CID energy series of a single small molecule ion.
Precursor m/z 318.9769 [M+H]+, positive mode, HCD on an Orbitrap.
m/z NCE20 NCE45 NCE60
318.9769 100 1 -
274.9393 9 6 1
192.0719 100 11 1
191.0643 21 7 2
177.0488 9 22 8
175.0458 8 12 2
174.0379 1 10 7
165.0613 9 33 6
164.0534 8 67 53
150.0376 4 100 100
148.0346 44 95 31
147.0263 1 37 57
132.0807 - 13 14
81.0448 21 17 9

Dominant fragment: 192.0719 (C10H12N2S+) at low energy, 150.0376 (C8H8NS+) at high energy.
Which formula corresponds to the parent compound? C10H11IN2S. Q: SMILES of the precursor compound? Cc1sc(C)c(C2C=CNC=N2)c1I. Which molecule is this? 6-(4-iodo-2,5-dimethyl-3-thienyl)-1,6-dihydropyrimidine.
